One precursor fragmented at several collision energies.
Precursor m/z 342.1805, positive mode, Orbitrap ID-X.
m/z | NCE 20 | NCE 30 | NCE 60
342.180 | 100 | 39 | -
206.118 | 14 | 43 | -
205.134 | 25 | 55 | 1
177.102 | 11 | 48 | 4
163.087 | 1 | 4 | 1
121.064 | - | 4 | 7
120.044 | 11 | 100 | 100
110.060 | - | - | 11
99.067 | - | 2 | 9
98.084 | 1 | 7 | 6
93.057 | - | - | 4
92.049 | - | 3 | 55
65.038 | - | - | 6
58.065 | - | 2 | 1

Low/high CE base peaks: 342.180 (C19H24N3O3+) / 120.044 (C7H6NO+).
Q: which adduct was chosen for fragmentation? [M+H]+. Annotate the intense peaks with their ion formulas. 206.118 C12H16NO2+, 205.134 C12H17N2O+, 177.102 C10H13N2O+, 120.044 C7H6NO+, 92.049 C6H6N+. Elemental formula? C19H23N3O3. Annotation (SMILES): Cc1cccc(OCC(=O)NCCCNC(=O)c2ccc(C)nc2)c1.
